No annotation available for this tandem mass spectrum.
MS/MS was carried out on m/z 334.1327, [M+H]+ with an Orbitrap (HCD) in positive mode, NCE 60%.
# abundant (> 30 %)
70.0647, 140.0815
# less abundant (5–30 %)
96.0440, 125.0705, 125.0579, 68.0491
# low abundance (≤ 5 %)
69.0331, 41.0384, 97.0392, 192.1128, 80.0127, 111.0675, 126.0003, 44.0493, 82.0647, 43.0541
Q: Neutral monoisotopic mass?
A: 333.1259
Q: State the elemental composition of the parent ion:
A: C15H20N5O2S+
Q: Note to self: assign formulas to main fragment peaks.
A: 140.0815 C6H10N3O+, 125.0579 C5H7N3O+, 96.0440 C5H6NO+, 70.0647 C4H8N+, 69.0331 C4H5O+, 68.0491 C4H6N+, 41.0384 C3H5+
Q: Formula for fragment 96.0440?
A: C5H6NO+
Q: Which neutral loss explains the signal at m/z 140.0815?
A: C9H10N2OS
Q: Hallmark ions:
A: 70.0647 = pyrrolinium (proline/pyrrolidine immonium)
Q: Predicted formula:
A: C15H19N5O2S
Q: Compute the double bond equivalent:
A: 9
Q: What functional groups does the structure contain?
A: urea; pyrrolidine; thiophene
Q: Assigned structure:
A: CN(C)c1ccc(OC2CCN(C(=O)Nc3cccs3)C2)nn1
